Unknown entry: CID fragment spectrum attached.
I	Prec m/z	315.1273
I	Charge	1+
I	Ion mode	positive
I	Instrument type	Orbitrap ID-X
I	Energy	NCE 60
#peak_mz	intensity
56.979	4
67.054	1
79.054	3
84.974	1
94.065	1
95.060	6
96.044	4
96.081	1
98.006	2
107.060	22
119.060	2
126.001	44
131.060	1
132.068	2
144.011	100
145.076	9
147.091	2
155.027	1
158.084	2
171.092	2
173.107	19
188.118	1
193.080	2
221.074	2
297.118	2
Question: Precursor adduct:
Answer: [M+H]+
Question: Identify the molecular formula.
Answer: C16H18N4OS
Question: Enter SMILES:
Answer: Cc1nc(C(=O)N2CCC3CN(c4ccccn4)CC32)cs1
